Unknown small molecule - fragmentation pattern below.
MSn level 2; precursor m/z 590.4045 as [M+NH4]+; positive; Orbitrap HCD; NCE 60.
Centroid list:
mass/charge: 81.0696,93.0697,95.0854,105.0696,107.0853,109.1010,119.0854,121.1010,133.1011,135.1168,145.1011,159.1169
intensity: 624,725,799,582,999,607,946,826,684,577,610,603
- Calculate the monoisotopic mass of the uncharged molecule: 572.3713
- Precursor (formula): C34H56NO7+
- Molecular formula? C34H52O7
- Any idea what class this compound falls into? Prenol lipids / Triterpenoids
- What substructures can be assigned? carboxylic acid; ester; alcohol; steroid-type tetracycle
- In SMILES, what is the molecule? C=C(CCC(C)C1CCC2(C)C3=C(CC(O)C12C)C1(C)CCC(OC(=O)CC(=O)O)C(C)(C)C1CC3)C(C)C(=O)O
